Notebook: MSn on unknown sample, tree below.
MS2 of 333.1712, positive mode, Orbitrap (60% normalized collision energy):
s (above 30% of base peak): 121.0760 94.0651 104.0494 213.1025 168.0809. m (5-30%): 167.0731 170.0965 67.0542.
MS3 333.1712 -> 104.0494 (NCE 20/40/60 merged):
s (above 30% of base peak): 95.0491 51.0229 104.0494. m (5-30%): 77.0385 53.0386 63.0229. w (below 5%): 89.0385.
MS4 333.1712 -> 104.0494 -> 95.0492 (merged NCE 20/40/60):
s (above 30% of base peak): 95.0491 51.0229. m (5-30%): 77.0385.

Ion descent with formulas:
C20H21N4O+ -(C13H15N3O)-> C7H6N+
- Name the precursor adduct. [M+H]+
- What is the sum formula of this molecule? C20H20N4O
- Give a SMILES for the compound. O=C(NC1CCc2nc[nH]c2C1)c1cc(C2CC2)nc2ccccc12
